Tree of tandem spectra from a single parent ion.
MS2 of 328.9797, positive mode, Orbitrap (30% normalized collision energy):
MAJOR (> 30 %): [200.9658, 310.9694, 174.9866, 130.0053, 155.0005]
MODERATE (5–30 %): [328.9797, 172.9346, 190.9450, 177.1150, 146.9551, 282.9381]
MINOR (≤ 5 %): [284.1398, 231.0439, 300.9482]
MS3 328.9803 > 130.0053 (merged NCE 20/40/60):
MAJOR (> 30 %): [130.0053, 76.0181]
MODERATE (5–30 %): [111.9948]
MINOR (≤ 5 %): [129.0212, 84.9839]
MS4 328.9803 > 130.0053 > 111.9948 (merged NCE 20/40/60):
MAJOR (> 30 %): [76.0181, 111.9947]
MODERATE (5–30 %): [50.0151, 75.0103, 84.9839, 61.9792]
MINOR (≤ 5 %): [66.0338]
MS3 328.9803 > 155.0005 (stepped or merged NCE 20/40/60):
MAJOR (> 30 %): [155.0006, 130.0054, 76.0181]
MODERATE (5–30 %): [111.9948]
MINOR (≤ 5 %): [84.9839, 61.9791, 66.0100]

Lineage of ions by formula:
C11H11BrClN4O+ -(C5H7BrN2)-> C6H4ClN2O+
{"adduct": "[M+H]+", "formula": "C11H10BrClN4O", "smiles": "CCn1ncc(Br)c1C(=O)Nc1ccc(Cl)cn1"}
